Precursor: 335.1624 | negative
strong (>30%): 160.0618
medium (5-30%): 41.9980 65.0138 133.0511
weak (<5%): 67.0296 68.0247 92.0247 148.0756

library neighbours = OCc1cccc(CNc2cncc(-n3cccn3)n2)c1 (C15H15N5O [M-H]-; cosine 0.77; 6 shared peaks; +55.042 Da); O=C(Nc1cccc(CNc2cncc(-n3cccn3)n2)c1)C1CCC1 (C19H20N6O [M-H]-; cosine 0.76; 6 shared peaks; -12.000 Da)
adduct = [M-H]-
formula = C18H20N6O
fragments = 65.0138 C3HN2-, 41.9980 CNO-
smiles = CCc1ccc(C(=O)NCCNc2cc(-n3cccn3)ncn2)cc1
instrument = Orbitrap ID-X
collision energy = 60% (normalized)
